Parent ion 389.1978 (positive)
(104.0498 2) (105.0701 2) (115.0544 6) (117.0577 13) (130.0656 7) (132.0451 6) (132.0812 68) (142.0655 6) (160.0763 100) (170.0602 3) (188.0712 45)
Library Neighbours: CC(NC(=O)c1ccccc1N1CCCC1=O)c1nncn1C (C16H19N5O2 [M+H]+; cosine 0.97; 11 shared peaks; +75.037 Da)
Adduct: [M+H]+
Formula: C23H24N4O2
Fragments: 188.0712 C11H10NO2+, 160.0763 C10H10NO+, 132.0812 C9H10N+, 130.0656 C9H8N+, 117.0577 C8H7N+
Smiles: c1cccc(C(=O)N2CCN(Cc3ccc(C#N)cc3)CC2)c1N1CCCC1=O
Instrument: Bruker timsTOF Pro 2
Collision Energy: 60 eV
Ccs: 192.2
